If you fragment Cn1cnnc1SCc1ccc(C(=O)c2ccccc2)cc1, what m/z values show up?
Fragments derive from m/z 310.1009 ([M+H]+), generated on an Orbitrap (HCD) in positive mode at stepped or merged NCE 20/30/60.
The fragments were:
Dominant [30-100%]: 167.0854 [C13H11+]; 195.0803 [C14H11O+]
Intermediate [5-30%]: 152.0617 [C12H8+]; 165.0697 [C13H9+]; 310.1001 [C17H16N3OS+]
Minor [0-5%]: 166.0775 [C13H10+]
